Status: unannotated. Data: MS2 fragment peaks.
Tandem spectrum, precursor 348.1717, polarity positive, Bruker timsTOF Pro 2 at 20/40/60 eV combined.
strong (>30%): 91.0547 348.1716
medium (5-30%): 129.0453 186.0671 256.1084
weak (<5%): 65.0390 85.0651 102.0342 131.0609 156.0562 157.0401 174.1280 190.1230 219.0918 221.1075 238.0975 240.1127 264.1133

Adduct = [M+H]+
Neutral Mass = 347.1634
Precursor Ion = C21H22N3O2+
Fragments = 186.0671 C10H8N3O+, 129.0453 C8H5N2+, 91.0547 C7H7+
Diagnostic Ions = 91.0547 = benzyl/tropylium
Formula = C21H21N3O2
Rdbe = 13
Groups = amide; benzene ring; pyridine
Smiles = O=C(c1nccc2cccnc12)N(Cc1ccccc1)CC1CCCO1
